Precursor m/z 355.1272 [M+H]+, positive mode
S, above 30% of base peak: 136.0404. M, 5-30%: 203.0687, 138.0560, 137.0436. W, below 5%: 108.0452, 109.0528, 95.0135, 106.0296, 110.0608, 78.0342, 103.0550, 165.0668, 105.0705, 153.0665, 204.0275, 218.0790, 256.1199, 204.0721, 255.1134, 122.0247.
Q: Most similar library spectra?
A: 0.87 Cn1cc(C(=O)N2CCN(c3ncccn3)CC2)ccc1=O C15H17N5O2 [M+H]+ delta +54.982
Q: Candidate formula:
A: C17H17F3N2O3
Q: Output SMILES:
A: COc1ccc(C(=O)NCc2ccc(COCC(F)(F)F)cc2)cn1
Q: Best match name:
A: 6-methoxy-N-({4-[(2,2,2-trifluoroethoxy)methyl]phenyl}methyl)pyridine-3-carboxamide
Q: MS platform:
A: Bruker timsTOF Pro 2
Q: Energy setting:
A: 40 eV
Q: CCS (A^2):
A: 178.6
